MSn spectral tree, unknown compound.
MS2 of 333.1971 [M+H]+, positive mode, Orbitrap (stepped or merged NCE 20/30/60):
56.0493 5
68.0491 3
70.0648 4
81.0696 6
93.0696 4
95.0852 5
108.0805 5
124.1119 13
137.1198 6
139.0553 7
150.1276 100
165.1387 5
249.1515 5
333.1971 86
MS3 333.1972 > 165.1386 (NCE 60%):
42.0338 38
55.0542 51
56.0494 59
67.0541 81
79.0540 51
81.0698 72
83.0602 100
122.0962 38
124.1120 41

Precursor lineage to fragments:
C19H26FN2O2+ -(C9H9FO2)-> C10H17N2+
Q: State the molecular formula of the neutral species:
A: C19H25FN2O2
Q: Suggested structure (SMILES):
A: CC(Oc1ccccc1F)C(=O)N1CC(N2CC3CCCC3C2)C1
